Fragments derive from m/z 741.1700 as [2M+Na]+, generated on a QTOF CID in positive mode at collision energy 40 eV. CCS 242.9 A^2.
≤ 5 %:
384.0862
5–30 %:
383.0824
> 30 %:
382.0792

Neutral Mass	359.0893
Formula	C15H13F4N3O3
Precursor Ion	C30H26F8N6NaO6+
